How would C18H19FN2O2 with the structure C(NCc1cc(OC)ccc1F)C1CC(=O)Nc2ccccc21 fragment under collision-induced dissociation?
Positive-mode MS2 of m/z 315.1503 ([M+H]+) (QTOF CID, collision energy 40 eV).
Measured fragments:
m/z & norm. int. \\
83.0302 & 26 \\
91.0553 & 61 \\
96.0383 & 31 \\
109.0457 & 251 \\
118.0660 & 129 \\
124.0330 & 26 \\
132.0820 & 78 \\
139.0565 & 1000 \\
142.0660 & 34 \\
160.0763 & 86 \\
